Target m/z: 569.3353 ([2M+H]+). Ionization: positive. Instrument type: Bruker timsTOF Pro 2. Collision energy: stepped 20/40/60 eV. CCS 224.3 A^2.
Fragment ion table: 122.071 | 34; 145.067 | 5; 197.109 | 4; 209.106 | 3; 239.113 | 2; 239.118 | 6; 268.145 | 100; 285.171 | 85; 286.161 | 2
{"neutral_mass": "284.1637", "formula": "C16H20N4O", "precursor_ion": "C32H41N8O2+", "fragments": "285.171 C16H21N4O+; 268.145 C16H18N3O+; 239.118 C15H15N2O+; 197.109 C13H13N2+; 122.071 C6H8N3+", "smiles": "NCc1cccc(CCC(=O)N2CCc3[nH]ncc3C2)c1"}
